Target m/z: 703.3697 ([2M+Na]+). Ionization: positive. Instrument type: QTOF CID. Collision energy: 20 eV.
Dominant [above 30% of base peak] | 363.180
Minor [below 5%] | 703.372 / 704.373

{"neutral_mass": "340.1899", "formula": "C19H24N4O2"}
